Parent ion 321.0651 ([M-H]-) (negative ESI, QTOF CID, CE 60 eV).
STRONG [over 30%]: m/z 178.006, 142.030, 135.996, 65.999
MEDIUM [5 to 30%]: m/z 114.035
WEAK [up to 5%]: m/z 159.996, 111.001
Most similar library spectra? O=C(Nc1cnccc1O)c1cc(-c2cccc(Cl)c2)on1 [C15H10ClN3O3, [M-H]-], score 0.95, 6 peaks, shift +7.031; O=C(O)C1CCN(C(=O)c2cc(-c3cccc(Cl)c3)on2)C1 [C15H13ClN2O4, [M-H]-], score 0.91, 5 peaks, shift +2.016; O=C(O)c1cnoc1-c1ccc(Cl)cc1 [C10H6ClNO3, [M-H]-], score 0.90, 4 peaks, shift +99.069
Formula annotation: C15H15ClN2O4
Annotated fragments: 178.006 C9H5ClNO-, 142.030 C9H4NO-, 114.035 C8H4N-, 65.999 C3NO-
Compound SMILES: CC(C)C(NC(=O)c1cc(-c2cccc(Cl)c2)on1)C(=O)O
